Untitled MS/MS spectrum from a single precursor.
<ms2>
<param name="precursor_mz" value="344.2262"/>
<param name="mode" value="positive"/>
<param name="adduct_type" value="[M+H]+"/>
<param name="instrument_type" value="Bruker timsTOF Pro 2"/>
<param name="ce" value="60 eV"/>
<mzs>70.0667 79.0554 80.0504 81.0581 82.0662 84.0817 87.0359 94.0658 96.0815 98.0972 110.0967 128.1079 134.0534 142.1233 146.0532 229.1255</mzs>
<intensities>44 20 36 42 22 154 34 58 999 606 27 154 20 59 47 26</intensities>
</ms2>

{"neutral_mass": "343.2184", "formula": "C16H27F2N5O", "groups": "tertiary amine; morpholine; pyrrolidine", "smiles": "CC1CN(CC2CCCN2Cc2ncnn2CC(F)F)CC(C)O1"}
